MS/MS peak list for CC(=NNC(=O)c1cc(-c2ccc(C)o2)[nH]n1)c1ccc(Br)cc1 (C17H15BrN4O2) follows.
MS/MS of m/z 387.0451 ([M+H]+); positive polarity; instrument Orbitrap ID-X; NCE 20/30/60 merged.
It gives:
ABUNDANT, above 30% of base peak: 182.955,195.976,387.045
LESS ABUNDANT, 5-30%: 91.054,94.041,119.049,120.044,172.960,175.050,213.002
LOW ABUNDANCE, below 5%: 65.038,105.045,154.949,168.965
